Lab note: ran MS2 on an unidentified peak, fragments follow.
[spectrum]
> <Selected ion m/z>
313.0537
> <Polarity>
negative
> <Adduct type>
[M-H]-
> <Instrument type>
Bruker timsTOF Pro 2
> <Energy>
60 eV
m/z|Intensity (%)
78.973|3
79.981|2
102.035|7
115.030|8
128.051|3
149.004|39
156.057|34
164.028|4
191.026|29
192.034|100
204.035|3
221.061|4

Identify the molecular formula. C12H15ClN4O2S
Putative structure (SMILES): C(Cc1nc(-c2ccc(Cl)cc2)n[nH]1)NS(=O)(=O)CC
What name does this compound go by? N-{2-[3-(4-chlorophenyl)-1H-1,2,4-triazol-5-yl]ethyl}ethane-1-sulfonamide
